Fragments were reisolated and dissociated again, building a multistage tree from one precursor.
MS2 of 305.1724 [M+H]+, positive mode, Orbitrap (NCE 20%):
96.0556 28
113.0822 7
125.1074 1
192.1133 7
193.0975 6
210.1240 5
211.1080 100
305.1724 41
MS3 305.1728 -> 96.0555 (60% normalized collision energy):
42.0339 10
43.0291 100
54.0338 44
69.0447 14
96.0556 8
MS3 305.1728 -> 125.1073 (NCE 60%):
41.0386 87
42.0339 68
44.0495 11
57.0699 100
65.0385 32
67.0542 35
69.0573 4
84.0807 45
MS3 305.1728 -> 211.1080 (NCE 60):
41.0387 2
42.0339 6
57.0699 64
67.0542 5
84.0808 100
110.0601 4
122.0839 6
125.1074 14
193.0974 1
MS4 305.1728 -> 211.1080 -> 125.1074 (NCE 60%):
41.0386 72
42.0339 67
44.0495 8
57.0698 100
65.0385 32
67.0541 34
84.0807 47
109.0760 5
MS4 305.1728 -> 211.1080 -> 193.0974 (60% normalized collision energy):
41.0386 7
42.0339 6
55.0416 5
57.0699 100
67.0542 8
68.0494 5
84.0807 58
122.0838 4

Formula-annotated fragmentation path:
C14H21N6O2+ -(C10H15N3O2)-> C4H6N3+
C14H21N6O2+ -(C7H8N4O2)-> C7H13N2+
formula: C14H20N6O2
smiles: Cc1nc(C(C)(C)C)[nH]c(=O)c1C(=O)NC(C)c1ncn[nH]1
